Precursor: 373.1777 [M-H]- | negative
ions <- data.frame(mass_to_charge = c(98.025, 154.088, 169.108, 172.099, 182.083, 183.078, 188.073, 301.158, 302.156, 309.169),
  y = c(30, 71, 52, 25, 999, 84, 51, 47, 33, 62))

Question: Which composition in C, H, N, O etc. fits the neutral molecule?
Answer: C20H26N2O5
Question: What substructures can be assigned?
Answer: carboxylic acid, amide, lactam, benzene ring
Question: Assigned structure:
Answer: O=C(O)CCN(C(=O)C1CC(=O)N(Cc2ccccc2)C1)C1CCOCC1
Question: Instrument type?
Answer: Bruker timsTOF Pro 2
Question: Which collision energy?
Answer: 40 eV
Question: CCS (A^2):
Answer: 203.5
